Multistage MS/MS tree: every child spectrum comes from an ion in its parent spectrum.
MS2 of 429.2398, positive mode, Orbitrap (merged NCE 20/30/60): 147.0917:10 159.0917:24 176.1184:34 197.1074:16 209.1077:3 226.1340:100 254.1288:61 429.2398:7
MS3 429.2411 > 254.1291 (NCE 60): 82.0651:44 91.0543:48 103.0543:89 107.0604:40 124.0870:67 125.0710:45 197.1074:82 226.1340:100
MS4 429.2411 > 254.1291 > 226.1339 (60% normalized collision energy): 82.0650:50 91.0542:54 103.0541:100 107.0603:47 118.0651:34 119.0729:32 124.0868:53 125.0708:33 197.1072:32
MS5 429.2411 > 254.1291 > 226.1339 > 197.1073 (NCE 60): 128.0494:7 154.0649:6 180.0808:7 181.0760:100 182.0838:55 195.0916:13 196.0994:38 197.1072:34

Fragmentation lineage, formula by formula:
C25H29N6O+ -(C10H13N3)-> C15H16N3O+ -(CO)-> C14H16N3+ -(CH3N)-> C13H13N2+
How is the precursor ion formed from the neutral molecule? [M+H]+
Neutral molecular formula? C25H28N6O
Any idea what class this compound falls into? Amino acids, peptides, and analogues
Resolved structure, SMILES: Cc1cc(C)nc(NC(Cc2ccccc2)C(=O)NCCc2nc3ccccc3n2C)n1
